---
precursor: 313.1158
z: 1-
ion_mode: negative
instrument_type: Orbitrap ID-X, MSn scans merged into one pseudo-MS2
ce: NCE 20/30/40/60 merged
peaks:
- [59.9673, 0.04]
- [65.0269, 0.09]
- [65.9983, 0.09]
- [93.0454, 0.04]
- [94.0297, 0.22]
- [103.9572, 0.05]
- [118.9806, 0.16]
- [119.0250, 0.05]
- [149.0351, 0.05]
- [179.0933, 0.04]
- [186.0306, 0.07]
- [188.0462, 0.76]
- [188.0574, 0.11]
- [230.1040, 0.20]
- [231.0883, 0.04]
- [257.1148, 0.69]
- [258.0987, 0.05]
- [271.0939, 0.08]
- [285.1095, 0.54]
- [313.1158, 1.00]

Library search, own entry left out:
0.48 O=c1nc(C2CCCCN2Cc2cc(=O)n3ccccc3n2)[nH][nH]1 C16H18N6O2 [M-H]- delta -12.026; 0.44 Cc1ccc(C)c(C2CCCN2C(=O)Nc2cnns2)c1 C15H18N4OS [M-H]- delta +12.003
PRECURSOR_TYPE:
[M-H]-
Formula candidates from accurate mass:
C11H24FN2O3PS (+0.5 ppm), C10H18ClF3N6 (-0.9 ppm), C8H14F4N8O (+1.3 ppm), C13H14N8O2 (-2.9 ppm); 24 CHNOPSFCl formulas within 5 ppm
Formula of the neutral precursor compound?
C13H14N8O2
Interpreted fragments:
230.1040 C11H12N5O-, 188.0574 C8H6N5O-, 65.9983 C3NO-
State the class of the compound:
Organic nitrogen compounds > Organonitrogen compounds > Amines
Output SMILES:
O=c1c(-n2ccnn2)c[nH]n1-c1cc(N2CCOCC2)ncn1
Best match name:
Molidustat
